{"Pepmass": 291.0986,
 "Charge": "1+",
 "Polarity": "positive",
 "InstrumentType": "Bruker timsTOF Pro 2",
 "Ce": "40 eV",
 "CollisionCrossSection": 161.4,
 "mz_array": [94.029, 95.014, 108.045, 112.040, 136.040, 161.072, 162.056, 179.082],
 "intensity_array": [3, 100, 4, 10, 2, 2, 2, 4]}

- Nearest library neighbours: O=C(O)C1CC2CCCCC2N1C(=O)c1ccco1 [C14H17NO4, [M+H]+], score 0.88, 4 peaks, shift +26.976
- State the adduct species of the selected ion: [M+H]+
- Candidate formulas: C15H18N2S2 (+0.6 ppm), C9H15ClF4N4 (-2.8 ppm), C14H14N2O5 (+3.6 ppm), C17H16F2S (-9.5 ppm); 45 CHNOPSFCl formulas within 10 ppm
- Based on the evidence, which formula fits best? C14H14N2O5
- Main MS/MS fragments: 112.040 C5H6NO2+, 108.045 C6H6NO+, 95.014 C5H3O2+
- Canonical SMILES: O=C(NC1COCC1NC(=O)c1ccco1)c1ccco1
